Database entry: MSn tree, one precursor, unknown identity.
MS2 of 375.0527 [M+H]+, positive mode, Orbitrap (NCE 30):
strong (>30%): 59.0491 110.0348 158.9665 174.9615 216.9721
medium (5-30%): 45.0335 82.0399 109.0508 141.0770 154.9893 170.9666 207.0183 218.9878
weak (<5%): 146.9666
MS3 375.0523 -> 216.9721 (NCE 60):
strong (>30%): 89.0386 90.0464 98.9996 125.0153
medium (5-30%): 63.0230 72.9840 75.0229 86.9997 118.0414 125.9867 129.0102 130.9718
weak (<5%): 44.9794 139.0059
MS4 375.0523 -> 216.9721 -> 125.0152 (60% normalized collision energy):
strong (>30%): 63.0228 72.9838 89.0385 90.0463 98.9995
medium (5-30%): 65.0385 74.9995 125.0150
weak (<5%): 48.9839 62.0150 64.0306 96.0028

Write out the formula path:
C13H16ClN4O5S+ -(C5H10N4O2)-> C8H6ClO3S+ -(CO3S)-> C7H6Cl+
{"formula": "C13H15ClN4O5S", "smiles": "COCCOc1ccc(Cl)cc1S(=O)(=O)NC(=O)c1cnnn1C"}
